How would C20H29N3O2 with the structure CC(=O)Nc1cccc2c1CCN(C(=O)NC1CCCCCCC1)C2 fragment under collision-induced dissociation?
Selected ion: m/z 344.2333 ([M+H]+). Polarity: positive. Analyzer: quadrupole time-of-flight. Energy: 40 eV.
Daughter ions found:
[132.0811, 100] <C9H10N+>; [174.0918, 65] <C11H12NO+>; [217.0973, 27] <C12H13N2O2+>; [191.1181, 8] <C11H15N2O+>; [133.0650, 6] <C9H9O+>; [162.0918, 4] <C10H12NO+>; [120.0810, 4] <C8H10N+>; [115.0546, 3] <C9H7+>; [156.0808, 3] <C11H10N+>; [69.0699, 2] <C5H9+>; [117.0578, 2] <C8H7N+>.
